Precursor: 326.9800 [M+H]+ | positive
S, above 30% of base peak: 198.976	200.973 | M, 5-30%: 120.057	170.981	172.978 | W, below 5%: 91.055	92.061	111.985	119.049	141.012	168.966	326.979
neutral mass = 325.9725
formula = C12H11BrN2O2S
fragments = 198.976 C8H8BrO+; 170.981 C7H8Br+; 120.057 C8H8O+
rdbe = 8
smiles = COc1c(Br)cccc1CNC(=O)c1cscn1
instrument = Bruker timsTOF Pro 2
collision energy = 20 eV
ccs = 159.4
